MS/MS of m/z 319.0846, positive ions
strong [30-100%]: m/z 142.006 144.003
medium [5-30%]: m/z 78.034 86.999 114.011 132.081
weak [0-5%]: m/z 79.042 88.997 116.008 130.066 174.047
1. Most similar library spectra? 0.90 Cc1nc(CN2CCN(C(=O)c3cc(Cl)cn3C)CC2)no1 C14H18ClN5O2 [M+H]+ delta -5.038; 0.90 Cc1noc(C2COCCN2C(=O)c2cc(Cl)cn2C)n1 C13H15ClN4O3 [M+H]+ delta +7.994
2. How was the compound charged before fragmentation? [M+H]+
3. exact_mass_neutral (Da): 318.0771
4. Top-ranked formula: C16H15ClN2O3
5. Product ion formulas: 142.006 C6H5ClNO+, 132.081 C9H10N+, 114.011 C5H5ClN+
6. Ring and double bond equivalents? 10
7. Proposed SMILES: Cn1cc(Cl)cc1C(=O)N1Cc2ccccc2CC1C(=O)O
8. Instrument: Bruker timsTOF Pro 2
9. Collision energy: 40 eV
10. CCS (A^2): 170.1
